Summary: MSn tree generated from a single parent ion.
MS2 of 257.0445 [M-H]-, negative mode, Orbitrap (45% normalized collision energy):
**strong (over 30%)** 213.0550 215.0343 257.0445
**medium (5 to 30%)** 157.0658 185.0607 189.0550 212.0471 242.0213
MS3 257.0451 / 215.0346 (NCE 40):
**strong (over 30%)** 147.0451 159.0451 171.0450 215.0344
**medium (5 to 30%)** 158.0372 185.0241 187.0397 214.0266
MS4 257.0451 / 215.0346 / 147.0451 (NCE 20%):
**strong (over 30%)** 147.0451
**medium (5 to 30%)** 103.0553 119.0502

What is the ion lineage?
C14H9O5-, minus C2H2O gives C12H7O4-
{"formula": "C14H10O5", "class": "Phenylpropanoids and polyketides / Coumarins and derivatives", "smiles": "Cc1cc(O)cc2oc(=O)c3c(O)cc(O)cc3c12", "name": "Alternariol"}
